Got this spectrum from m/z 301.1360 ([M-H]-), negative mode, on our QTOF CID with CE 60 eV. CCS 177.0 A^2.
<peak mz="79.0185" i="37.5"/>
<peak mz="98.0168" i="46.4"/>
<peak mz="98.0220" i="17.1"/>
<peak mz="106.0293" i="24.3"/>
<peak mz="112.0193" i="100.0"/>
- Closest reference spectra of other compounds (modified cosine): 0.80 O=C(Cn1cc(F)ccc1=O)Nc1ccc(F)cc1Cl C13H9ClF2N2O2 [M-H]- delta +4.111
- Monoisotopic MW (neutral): 302.1431
- Candidate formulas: C8H21F2N6O2P (+0.4 ppm), C17H19FN2O2 (+0.7 ppm), C9H18N8O4 (-6.0 ppm), C13H25ClF2O3 (-9.1 ppm); 32 CHNOPSFCl formulas within 10 ppm
- Composition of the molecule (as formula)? C17H19FN2O2
- Identify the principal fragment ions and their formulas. 106.0293 C6H4NO-, 79.0185 C5H3O-
- What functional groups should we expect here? amide, benzene ring, pyridine, aryl fluoride
- SMILES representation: CCc1ccc(C(C)NC(=O)Cn2cc(F)ccc2=O)cc1
- Can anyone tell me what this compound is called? N-[1-(4-ethylphenyl)ethyl]-2-(5-fluoro-2-oxo-1,2-dihydropyridin-1-yl)acetamide
